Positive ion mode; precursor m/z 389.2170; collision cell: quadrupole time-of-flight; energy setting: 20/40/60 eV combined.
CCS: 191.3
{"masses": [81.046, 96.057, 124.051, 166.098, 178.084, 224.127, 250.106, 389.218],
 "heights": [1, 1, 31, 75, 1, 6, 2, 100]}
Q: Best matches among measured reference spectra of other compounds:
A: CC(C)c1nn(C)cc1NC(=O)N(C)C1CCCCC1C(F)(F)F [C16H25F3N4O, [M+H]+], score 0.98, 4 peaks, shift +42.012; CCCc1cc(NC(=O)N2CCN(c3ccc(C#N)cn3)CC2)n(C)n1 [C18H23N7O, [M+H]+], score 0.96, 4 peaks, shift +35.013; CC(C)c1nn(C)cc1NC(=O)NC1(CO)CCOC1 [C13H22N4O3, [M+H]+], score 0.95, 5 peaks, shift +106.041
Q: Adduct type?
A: [M+H]+
Q: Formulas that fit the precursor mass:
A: C19H31F2N2O2P (+1.6 ppm), C20H36O3S2 (-2.2 ppm), C18H27F3N4O2 (+2.9 ppm), C21H26F2N4O (+5.8 ppm), C11H33N8O3PS (-9.5 ppm); 71 CHNOPSFCl formulas within 10 ppm
Q: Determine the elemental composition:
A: C18H27F3N4O2
Q: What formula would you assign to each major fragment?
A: 224.127 C10H17F3NO+
Q: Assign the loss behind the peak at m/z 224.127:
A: C8H11N3O
Q: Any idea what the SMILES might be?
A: C1COCCC12CN(C(=O)Nc1cn(C)nc1C(C)C)CCC2C(F)(F)F
